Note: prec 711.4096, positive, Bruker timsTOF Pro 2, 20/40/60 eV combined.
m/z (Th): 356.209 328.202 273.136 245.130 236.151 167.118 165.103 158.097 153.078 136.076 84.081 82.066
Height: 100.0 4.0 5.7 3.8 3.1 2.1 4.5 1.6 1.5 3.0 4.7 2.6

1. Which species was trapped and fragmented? [2M+H]+
2. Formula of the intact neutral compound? C19H25N5O2
3. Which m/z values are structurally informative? 84.081 = tetrahydropyridinium (piperidine type)
4. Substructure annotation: amide; secondary amine; benzene ring; piperidine; morpholine
5. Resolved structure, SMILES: Cc1c(C(=O)N2CCOC(c3ccccc3)C2)nnn1C1CCNCC1
